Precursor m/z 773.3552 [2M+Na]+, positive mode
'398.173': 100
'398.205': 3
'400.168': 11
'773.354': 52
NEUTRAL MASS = 375.1826
FORMULA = C19H26ClN5O
PRECURSOR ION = C38H52Cl2N10NaO2+
INSTRUMENT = Bruker timsTOF Pro 2
COLLISION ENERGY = 20 eV
CCS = 283.6
